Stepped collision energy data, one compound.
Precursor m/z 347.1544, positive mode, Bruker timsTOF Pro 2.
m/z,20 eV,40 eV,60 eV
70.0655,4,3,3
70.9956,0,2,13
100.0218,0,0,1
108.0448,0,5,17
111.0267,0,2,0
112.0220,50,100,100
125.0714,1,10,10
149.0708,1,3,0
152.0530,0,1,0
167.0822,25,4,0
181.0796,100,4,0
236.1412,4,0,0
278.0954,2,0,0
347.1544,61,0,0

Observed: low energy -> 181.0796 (C9H13N2S+) base peak; high energy -> 112.0220 (C5H6NS+) base peak.
adduct	[M+H]+
fragments	181.0796 C9H13N2S+; 167.0822 C8H11N2O2+; 125.0714 C6H9N2O+; 112.0220 C5H6NS+; 108.0448 C6H6NO+
formula	C17H22N4O2S
smiles	C(NC(C)=O)c1cc(OC2CCN(Cc3cnc(C)s3)C2)ccn1
